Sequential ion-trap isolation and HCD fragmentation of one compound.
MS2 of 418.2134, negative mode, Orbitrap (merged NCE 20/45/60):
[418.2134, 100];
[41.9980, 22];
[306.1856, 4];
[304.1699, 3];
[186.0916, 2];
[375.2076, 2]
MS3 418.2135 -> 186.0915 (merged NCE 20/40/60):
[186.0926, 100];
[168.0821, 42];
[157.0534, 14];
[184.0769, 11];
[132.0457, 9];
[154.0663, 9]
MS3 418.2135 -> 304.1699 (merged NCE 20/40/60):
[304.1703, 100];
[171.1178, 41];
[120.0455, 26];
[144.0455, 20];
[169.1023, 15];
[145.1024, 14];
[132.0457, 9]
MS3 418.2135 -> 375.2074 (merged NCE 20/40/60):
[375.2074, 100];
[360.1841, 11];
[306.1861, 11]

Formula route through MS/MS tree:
C25H28N3O3- -(C13H16N2O2)-> C12H12NO-
C25H28N3O3- -(C4H6N2O2)-> C21H22NO-
C25H28N3O3- -(CHNO)-> C24H27N2O2-
Adduct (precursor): [M-H]-
What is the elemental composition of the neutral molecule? C25H29N3O3
What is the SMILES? Cc1ccc(CC2CCN(C(=O)c3ccc(C4(C)NC(=O)NC4=O)cc3)CC2)cc1C
